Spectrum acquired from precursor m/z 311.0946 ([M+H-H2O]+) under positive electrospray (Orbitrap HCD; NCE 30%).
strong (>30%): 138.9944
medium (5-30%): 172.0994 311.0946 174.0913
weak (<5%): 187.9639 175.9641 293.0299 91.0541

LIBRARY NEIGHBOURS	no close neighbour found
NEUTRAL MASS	328.0979
FORMULA	C18H17ClN2O2
SMILES	c1ccc2c(C(O)CNC(=O)c3cccc(Cl)c3)cn(C)c2c1
